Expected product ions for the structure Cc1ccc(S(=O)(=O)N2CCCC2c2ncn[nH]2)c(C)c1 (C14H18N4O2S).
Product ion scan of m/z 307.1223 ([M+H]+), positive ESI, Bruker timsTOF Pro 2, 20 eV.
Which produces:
307.1231;1.000
238.0905;0.341
201.0449;0.332
169.0325;0.166
122.0724;0.129
105.0708;0.107
137.0829;0.092
108.0565;0.024
110.0719;0.022
